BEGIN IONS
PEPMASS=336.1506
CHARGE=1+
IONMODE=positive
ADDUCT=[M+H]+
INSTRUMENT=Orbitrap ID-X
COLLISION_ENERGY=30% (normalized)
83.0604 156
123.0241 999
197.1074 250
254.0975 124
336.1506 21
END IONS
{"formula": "C20H18FN3O", "smiles": "Cn1cc(C2CN(C(=O)c3ccccc3F)Cc3ccccc32)cn1"}
